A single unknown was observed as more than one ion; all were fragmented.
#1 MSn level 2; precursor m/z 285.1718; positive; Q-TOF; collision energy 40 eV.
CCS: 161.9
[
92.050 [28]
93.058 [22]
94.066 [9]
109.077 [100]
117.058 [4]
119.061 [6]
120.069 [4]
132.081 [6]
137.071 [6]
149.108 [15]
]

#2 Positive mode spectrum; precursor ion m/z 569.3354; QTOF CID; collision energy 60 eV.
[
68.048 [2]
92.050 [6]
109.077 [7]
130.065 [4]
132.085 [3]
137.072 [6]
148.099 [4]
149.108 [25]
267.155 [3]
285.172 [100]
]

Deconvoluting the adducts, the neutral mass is 284.1645 from 285.1718 as [M+H]+, 284.1641 from 569.3354 as [2M+H]+.
{"formula": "C16H20N4O", "fragments": "from the [M+H]+ precursor, 149.108 C9H13N2+; 109.077 C6H9N2+; 94.066 C6H8N+; 93.058 C6H7N+; 92.050 C6H6N+", "name": "N-cyclopropyl-2-(3,5-dimethyl-1H-pyrazol-4-yl)-N-[(pyridin-3-yl)methyl]acetamide", "smiles": "Cc1n[nH]c(C)c1CC(=O)N(Cc1cccnc1)C1CC1"}
